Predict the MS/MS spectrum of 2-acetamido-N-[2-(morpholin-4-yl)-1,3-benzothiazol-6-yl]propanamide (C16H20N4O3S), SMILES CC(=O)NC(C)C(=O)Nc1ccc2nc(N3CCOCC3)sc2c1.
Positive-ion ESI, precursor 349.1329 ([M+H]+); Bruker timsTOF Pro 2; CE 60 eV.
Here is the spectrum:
218.075 100 C11H12N3S+
192.059 78 C9H10N3S+
150.026 72 C7H6N2S+
190.044 72 C9H8N3S+
164.033 56
262.101 55 C13H16N3OS+
175.034 54 C9H7N2S+
191.051 52
149.027 50
236.086 48 C11H14N3OS+
234.070 46 C11H12N3OS+
151.033 45 C7H7N2S+
177.036 44
165.049 43 C8H9N2S+
177.049 36 C9H9N2S+
204.060 34 C10H10N3S+
191.063 33
176.042 32 C9H8N2S+
178.044 31 C8H8N3S+
216.060 29 C11H10N3S+
Ion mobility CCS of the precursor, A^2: 189.2
